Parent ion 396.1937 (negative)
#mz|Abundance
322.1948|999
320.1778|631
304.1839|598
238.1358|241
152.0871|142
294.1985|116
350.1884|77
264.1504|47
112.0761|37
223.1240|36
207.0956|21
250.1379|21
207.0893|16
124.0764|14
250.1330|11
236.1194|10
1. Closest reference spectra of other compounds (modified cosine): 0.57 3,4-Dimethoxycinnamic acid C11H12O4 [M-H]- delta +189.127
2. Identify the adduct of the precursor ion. [M+HCOO]-
3. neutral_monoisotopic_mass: 351.1958
4. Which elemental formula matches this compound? C18H26FN3O3
5. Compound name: N-({3-[(dimethylamino)methyl]-4-fluorophenyl}methyl)-2-(3-hydroxy-2-oxoazepan-1-yl)acetamide
6. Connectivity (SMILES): CN(C)Cc1cc(CNC(=O)CN2CCCCC(O)C2=O)ccc1F
7. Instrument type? Bruker timsTOF Pro 2
8. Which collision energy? 40 eV
9. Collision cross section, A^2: 193.2
